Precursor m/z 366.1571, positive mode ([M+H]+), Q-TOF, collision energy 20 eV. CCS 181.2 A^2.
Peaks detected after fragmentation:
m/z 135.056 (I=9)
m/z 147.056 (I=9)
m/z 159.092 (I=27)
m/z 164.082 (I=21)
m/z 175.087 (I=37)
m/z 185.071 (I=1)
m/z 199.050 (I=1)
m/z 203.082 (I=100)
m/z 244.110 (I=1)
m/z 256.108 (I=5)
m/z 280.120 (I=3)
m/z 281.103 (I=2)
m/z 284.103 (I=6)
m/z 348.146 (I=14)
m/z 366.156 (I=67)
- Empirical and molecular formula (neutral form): C19H19N5O3
- Inferred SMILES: Cc1cnn(Cc2cc(C(=O)Nc3ccccc3N3CCCC3=O)no2)c1
- Name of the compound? 5-[(4-methyl-1H-pyrazol-1-yl)methyl]-N-[2-(2-oxopyrrolidin-1-yl)phenyl]-1,2-oxazole-3-carboxamide
